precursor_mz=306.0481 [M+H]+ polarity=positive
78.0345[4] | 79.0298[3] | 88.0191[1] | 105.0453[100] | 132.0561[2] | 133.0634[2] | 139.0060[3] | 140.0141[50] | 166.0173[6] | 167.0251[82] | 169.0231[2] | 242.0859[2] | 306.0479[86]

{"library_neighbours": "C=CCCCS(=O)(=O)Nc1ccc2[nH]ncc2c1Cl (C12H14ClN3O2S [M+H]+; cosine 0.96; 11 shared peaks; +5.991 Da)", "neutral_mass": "305.0401", "formula": "C11H13ClFN3O2S", "smiles": "O=S(=O)(CCCCF)Nc1ccc2[nH]ncc2c1Cl", "instrument": "Bruker timsTOF Pro 2", "collision_energy": "20/40/60 eV combined", "ccs": "172.4"}
